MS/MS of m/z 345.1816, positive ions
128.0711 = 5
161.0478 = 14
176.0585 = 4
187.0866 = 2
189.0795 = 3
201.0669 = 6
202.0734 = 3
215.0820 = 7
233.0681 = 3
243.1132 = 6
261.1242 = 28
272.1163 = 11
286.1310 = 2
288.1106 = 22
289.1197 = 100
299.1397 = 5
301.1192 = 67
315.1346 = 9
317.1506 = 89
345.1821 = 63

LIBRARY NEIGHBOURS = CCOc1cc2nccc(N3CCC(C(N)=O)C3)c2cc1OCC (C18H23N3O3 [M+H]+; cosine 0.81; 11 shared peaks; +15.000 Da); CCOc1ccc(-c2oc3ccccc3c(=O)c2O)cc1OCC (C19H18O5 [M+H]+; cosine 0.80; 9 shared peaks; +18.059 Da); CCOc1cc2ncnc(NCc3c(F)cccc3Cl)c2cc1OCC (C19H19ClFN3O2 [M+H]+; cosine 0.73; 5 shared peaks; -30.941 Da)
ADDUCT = [M+H]+
NEUTRAL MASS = 344.1736
CANDIDATE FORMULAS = C16H25FN2O5 (-1.2 ppm), C12H21F5N6 (-1.3 ppm), C19H24N2O4 (+2.1 ppm), C17H29FN2S2 (-3.8 ppm), C14H30F2N2OS2 (-7.1 ppm); 53 CHNOPSFCl formulas within 10 ppm
FORMULA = C19H24N2O4
RDBE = 9
GROUPS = carboxylic acid; benzene ring; pyridine; piperidine
NAME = 1-(6,7-diethoxyquinolin-4-yl)piperidine-4-carboxylic acid
SMILES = CCOc1cc2nccc(N3CCC(C(=O)O)CC3)c2cc1OCC
INSTRUMENT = Bruker timsTOF Pro 2
COLLISION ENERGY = 40 eV
CCS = 184.9
